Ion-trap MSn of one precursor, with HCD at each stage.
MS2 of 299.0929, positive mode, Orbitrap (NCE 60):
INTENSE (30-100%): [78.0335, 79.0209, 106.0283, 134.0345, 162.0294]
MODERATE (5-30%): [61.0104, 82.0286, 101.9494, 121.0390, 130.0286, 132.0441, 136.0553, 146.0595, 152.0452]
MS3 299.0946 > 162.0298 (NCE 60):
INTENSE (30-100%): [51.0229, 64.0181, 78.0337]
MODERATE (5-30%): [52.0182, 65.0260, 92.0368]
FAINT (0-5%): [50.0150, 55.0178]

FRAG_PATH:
C15H12FN4O2+ -(C8H8FN)-> C7H4N3O2+
1. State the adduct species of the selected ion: [M+H]+
2. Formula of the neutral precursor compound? C15H11FN4O2
3. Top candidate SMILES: N1(C(=O)c2ccc3n[nH]c(=O)n3c2)CCc2cc(F)ccc21
